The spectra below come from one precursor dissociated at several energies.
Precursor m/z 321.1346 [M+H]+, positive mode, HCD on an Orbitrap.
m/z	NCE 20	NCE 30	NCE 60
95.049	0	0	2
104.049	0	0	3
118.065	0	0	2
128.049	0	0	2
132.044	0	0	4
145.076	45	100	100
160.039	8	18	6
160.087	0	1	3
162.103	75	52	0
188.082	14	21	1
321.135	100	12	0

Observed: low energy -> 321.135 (C18H17N4O2+) base peak; high energy -> 145.076 (C9H9N2+) base peak.
Fragments: 188.082 C10H10N3O+; 162.103 C9H12N3+; 160.039 C9H6NO2+; 145.076 C9H9N2+
Formula: C18H16N4O2
Smiles: c1(CC(=O)NCc2nc3ccccc3n2C)noc2ccccc12
